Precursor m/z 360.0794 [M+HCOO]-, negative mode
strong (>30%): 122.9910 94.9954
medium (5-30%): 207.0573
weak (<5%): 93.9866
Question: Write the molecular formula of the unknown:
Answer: C13H18ClN3O2S
Question: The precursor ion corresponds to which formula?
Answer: C14H19ClN3O4S-
Question: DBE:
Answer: 6
Question: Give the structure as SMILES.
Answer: CCNC(=O)N1CCN(C(=O)Cc2ccc(Cl)s2)CC1
Question: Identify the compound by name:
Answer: 4-[2-(5-chlorothiophen-2-yl)acetyl]-N-ethylpiperazine-1-carboxamide
Question: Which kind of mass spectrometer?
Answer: Bruker timsTOF Pro 2
Question: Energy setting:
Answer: 60 eV
Question: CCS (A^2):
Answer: 194.5
